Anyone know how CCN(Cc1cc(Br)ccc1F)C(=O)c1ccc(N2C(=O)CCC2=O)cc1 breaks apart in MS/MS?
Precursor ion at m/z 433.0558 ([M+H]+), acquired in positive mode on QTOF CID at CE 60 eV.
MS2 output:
short (<5%): 104.0497 [C7H6N+]; 119.0605; 146.0608; 166.0302 | medium (5-30%): 107.0295 [C7H4F+]; 120.0449 [C7H6NO+]; 132.0449 [C8H6NO+]; 174.0558; 201.0666; 202.0512 [C11H8NO3+] | tall (>30%): 108.0375 [C7H5F+]; 186.9563 [C7H5BrF+]
Ion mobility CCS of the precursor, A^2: 199.2
